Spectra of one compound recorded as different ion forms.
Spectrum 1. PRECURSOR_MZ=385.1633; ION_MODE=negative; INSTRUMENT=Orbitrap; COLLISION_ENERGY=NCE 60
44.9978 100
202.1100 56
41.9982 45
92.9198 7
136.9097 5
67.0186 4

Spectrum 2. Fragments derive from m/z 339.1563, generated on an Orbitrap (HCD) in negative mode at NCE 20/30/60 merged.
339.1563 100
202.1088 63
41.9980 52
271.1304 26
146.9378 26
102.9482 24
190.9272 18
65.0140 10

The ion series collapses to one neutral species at 340.1651 from 385.1633 as [M+HCOO]-, 340.1636 from 339.1563 as [M-H]-.
Best-fit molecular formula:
C17H20N6O2
Annotate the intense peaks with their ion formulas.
from the [M+HCOO]- precursor, 202.1100 C10H12N5-; 67.0186 C4H3O-; 41.9982 CNO-
Elucidated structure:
Cc1cc(C)n(-c2cc(NCCNC(=O)c3ccco3)nc(C)n2)n1
